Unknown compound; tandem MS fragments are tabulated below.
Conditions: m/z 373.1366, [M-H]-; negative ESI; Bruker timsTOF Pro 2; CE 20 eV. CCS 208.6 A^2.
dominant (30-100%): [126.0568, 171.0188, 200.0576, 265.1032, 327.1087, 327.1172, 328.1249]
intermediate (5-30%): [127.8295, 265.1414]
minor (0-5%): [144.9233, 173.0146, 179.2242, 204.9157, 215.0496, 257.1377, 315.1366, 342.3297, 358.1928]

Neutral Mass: 374.1442
Precursor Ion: C20H19F2N2O3-
Fragments: 328.1249 C18H17FN2O3-; 327.1172 C18H16FN2O3-; 327.1087 C19H15F2NO2-; 200.0576 C11H8N2O2-
Formula: C20H20F2N2O3
Rdbe: 11
Groups: amide, lactam, methoxy, benzene ring, aryl fluoride
Smiles: COC(C(=O)NC(C)c1ccc2c(c1)CCC(=O)N2)c1cc(F)cc(F)c1
